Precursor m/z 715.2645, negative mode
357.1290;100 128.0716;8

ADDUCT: [2M-H]-
FORMULA: C16H23FN2O4S
FRAGMENTS: 357.1290 C16H22FN2O4S-; 128.0716 C6H10NO2-
RDBE: 6
SMILES: CCC(Cc1ccc(F)cc1)NS(=O)(=O)N1CCC(C(=O)O)CC1
INSTRUMENT: Bruker timsTOF Pro 2
COLLISION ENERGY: 40 eV
CCS: 266.6
